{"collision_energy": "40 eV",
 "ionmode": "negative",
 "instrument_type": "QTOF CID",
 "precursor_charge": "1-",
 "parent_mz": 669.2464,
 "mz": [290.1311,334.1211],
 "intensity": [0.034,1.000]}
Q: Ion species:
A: [2M-H]-
Q: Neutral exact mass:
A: 335.1270
Q: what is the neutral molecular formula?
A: C19H17N3O3
Q: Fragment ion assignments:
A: 334.1211 C19H16N3O3-, 290.1311 C18H16N3O-
Q: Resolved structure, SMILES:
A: O=C(O)CCc1ccc(NC(=O)c2ccc(-n3ccnc3)cc2)cc1
